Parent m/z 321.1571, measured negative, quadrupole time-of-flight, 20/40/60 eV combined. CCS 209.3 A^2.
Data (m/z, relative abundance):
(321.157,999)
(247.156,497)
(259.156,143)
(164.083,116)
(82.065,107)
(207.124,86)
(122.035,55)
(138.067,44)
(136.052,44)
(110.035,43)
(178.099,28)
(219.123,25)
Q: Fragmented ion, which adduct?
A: [M-H]-
Q: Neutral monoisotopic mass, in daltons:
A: 322.1641
Q: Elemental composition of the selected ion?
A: C15H21N4O4-
Q: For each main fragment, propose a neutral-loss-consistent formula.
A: 259.156 C14H19N4O-; 247.156 C13H19N4O-; 164.083 C8H10N3O-
Q: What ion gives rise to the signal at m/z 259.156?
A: C14H19N4O-
Q: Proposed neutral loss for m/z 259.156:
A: CH2O3
Q: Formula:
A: C15H22N4O4
Q: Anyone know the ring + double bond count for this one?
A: 7
Q: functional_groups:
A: carboxylic acid; tertiary amine; piperazine; pyrimidine
Q: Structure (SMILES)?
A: CCOc1cc(N2CCN(C3(C(=O)O)CCOC3)CC2)ncn1
Q: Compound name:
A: 3-[4-(6-ethoxypyrimidin-4-yl)piperazin-1-yl]oxolane-3-carboxylic acid
